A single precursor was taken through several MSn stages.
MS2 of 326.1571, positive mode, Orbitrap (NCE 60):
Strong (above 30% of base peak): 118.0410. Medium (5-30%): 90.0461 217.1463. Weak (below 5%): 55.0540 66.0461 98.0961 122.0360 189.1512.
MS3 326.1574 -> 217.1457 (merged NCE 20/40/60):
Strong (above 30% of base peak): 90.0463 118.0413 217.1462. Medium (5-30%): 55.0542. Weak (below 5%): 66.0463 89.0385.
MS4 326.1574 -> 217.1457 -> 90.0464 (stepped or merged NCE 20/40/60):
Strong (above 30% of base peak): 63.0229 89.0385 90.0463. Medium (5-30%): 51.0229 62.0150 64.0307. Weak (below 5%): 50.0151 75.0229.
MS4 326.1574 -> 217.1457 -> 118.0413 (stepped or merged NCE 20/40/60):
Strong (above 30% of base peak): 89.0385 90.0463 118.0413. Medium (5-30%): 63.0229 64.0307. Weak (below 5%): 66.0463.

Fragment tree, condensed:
C20H24NOS+ -(C6H5S)-> C14H19NO+ -(C7H13NO)-> C7H6+
C20H24NOS+ -(C6H5S)-> C14H19NO+ -(C6H13N)-> C8H6O+
Q: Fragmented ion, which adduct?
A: [M+H]+
Q: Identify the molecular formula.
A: C20H23NOS
Q: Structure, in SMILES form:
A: O=C(c1ccc(CSc2ccccc2)cc1)N1CCCCCC1
